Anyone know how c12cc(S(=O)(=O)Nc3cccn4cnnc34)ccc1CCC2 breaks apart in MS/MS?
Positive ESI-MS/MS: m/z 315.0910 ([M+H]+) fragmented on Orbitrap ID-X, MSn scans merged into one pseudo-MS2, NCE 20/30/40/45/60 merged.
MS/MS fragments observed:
{52.0182, 17}, {53.0260, 39}, {54.0338, 7}, {55.0416, 5}, {63.0228, 6}, {65.0385, 7}, {79.0290, 4}, {80.0368, 53}, {89.0384, 10}, {91.0541, 14}, {95.0491, 4}, {107.0479, 28}, {115.0541, 42}, {134.0585, 100}, {135.0802, 15}, {145.0757, 33}, {181.0317, 16}, {222.1026, 4}, {249.1135, 4}, {315.0911, 96}
